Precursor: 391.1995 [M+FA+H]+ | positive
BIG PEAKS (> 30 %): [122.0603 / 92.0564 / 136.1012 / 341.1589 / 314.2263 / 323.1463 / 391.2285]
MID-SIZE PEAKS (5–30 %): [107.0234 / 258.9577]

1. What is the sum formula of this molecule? C18H24N4O3
2. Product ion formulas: 136.1012 C8H12N2+; 122.0603 C7H8NO+; 107.0234 C5H3N2O+
3. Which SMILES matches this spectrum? C1N(Cc2cnccc2OC)CCCC1(O)Cc1nc(C2CC2)no1
4. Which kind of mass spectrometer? Bruker timsTOF Pro 2
5. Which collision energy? stepped 20/40/60 eV
6. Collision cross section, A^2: 192.8
